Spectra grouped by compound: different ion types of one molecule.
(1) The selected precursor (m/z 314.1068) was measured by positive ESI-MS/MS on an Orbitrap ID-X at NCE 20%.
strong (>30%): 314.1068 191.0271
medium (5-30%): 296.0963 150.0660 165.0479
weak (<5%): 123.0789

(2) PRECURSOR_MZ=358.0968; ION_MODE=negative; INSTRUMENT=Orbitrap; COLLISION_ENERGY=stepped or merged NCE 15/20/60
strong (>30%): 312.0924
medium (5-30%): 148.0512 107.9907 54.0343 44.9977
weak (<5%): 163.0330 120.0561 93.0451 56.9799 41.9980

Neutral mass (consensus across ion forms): 313.0995 from 314.1068 as [M+H]+; 313.0986 from 358.0968 as [M+HCOO]-
1. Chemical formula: C15H15N5OS
2. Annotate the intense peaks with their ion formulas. from the [M+H]+ precursor, 296.0963 C15H14N5S+, 191.0271 C9H7N2OS+, 165.0479 C8H9N2S+, 150.0660 C7H8N3O+, 123.0789 C6H9N3+
3. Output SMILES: Cc1cc(CNC(=O)c2cc(-c3cccs3)nn2C)ncn1
